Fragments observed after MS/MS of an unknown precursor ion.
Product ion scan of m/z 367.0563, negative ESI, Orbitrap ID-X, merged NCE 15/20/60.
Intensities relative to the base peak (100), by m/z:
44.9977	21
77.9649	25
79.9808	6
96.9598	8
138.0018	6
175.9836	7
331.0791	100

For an [M+Cl]- ion, the uncharged species has mass 367.0563 - 34.9694 = 332.0869 Da.
5 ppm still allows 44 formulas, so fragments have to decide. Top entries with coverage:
C11H14F2N6O2S +0.6 ppm, 95%
C12H18FN4O2PS -0.9 ppm, 95%
C13H20N2O4S2 +1.4 ppm, 96%
C10H21FN2O5S2 -2.1 ppm, 92%
C8H21ClN6O2S2 +3.9 ppm, 92%
Assigning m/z 96.9598 as HO4S- works for C13H20N2O4S2; the same peak has no subformula in C11H14F2N6O2S.
We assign C13H20N2O4S2, which fits the MS/MS peaks best (+1.4 ppm; RDBE = 5).
Working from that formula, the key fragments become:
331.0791 C13H19N2O4S2-, loss of hydrogen chloride (ClH)
96.9598 HO4S-, loss of C13H19ClN2S
79.9808 H2NO2S-, loss of C13H18ClNO2S
77.9649 NO2S-, loss of C13H20ClNO2S
Observed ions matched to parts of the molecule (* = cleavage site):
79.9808 *S(N)(=O)=O
77.9649 *S(N)(=O)=O
Conclusion: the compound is c1(C(=O)N(C)CC2CCCOC2)sc(S(N)(=O)=O)cc1C, formula C13H20N2O4S2.
